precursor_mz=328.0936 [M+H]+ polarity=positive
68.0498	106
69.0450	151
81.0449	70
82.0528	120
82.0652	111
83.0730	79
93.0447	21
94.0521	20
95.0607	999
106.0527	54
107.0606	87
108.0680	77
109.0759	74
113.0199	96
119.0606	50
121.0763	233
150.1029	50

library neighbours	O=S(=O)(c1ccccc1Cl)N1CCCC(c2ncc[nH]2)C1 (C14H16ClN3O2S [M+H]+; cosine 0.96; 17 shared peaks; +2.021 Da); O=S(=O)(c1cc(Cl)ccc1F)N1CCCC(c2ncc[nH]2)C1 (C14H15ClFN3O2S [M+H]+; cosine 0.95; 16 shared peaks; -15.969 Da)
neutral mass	327.0853
formula	C14H15F2N3O2S
smiles	c1(F)cc(F)cc(S(=O)(=O)N2CCCC(c3ncc[nH]3)C2)c1
instrument	Bruker timsTOF Pro 2
collision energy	60 eV
ccs	169.7
